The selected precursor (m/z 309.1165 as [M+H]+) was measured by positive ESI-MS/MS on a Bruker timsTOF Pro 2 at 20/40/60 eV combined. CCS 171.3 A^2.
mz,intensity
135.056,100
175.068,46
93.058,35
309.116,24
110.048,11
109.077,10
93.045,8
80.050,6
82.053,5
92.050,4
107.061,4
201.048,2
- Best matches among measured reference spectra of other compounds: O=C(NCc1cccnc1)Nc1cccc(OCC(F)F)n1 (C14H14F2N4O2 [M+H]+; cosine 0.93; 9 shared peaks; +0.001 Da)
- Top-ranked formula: C14H14F2N4O2
- SMILES: O=C(NCc1ccncc1)Nc1cccc(OCC(F)F)n1
